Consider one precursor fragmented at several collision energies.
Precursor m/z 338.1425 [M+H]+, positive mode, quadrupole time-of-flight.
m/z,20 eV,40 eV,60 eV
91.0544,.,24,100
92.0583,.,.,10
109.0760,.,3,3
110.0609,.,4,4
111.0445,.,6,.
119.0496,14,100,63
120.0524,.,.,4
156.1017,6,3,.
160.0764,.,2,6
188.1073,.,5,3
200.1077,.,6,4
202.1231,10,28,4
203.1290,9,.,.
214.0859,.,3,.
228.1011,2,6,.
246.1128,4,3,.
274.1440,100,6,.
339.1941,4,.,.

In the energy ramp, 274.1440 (C16H20NO3+) starts as the base peak and 91.0544 (C7H7+) ends as it.
{"fragments": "274.1440 C16H20NO3+; 202.1231 C13H16NO+; 119.0496 C8H7O+; 91.0544 C7H7+", "formula": "C17H23NO4S", "smiles": "c1cccc(C(=O)N2CCC(C(=O)OCC)(S(C)=O)CC2)c1C"}
